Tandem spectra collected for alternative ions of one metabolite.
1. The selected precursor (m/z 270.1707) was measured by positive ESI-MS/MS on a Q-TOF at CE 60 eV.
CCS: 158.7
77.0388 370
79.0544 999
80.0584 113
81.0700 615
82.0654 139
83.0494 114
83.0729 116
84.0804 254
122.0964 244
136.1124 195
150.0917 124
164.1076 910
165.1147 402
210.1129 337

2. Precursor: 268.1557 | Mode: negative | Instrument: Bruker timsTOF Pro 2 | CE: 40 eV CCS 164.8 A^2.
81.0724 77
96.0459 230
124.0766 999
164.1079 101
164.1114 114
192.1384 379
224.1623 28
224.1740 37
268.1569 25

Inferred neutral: 269.1634 from 270.1707 as [M+H]+, 269.1630 from 268.1557 as [M-H]-
{"formula": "C14H23NO4", "fragments": "from the [M-H]- precursor, 192.1384 C12H18NO-, 164.1079 C10H14NO-, 124.0766 C7H10NO-, 96.0459 C5H6NO-, 81.0724 C6H9-", "smiles": "COCCC1(C(=O)N2CCC(C)(C(=O)O)C2)CCC1", "name": "1-[1-(2-methoxyethyl)cyclobutanecarbonyl]-3-methylpyrrolidine-3-carboxylic acid"}
